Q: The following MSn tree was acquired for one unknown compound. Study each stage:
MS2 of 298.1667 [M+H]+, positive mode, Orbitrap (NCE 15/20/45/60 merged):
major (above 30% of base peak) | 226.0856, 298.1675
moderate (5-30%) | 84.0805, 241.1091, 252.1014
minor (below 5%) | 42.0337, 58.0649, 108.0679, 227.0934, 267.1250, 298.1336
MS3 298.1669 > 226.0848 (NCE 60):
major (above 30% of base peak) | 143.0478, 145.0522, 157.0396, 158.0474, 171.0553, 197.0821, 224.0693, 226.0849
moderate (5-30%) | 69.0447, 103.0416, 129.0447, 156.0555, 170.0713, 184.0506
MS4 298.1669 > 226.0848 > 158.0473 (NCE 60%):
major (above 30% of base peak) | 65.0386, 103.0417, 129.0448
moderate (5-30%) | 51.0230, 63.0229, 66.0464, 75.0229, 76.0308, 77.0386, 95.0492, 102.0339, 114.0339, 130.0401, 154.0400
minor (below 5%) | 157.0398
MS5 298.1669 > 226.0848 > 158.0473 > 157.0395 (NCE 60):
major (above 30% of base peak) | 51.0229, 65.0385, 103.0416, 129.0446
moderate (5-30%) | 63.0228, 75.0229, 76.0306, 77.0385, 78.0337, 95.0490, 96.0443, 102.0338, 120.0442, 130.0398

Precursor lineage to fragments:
C16H20N5O+ -(C4H10N)-> C12H10N4O+
{"formula": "C16H19N5O", "smiles": "CN1CCN(c2cc3c(nn2)Oc2ccccc2N3C)CC1", "name": "Pipofezine"}
